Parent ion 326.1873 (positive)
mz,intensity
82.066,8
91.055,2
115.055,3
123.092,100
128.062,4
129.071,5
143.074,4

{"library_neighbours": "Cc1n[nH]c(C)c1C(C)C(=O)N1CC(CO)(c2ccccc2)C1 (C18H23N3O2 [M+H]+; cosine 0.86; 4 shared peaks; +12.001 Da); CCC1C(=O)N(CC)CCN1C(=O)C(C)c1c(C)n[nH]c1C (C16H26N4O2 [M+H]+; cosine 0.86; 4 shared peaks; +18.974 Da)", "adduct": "[M+H]+", "formula": "C19H23N3O2", "smiles": "n1c(C)c(CC(=O)N2CCC3(C2)OCc2ccccc23)c(C)n1C", "name": "1-{3H-spiro[2-benzofuran-1,3'-pyrrolidin]-1'-yl}-2-(1,3,5-trimethyl-1H-pyrazol-4-yl)ethan-1-one", "instrument": "Bruker timsTOF Pro 2", "collision_energy": "60 eV", "ccs": "186.9"}
